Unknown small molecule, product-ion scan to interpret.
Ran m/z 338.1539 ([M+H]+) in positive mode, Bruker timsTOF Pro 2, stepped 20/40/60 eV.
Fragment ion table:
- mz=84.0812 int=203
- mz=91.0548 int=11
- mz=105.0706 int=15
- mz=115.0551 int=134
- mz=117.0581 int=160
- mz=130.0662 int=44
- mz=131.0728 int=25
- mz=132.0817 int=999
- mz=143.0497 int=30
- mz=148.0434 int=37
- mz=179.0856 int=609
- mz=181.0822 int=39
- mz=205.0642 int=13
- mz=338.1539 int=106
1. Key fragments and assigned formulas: 132.0817 C9H10N+; 130.0662 C9H8N+; 117.0581 C8H7N+; 115.0551 C9H7+; 84.0812 C5H10N+
2. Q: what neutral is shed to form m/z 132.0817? C7H14N2O3S
3. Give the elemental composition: C16H23N3O3S
4. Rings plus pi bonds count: 7
5. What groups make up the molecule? amide; primary amine; sulfonamide; benzene ring; piperidine
6. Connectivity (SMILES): c1ccc2c(c1)CC(N)(C(=O)N1CCCC(S(=O)(=O)NC)C1)C2
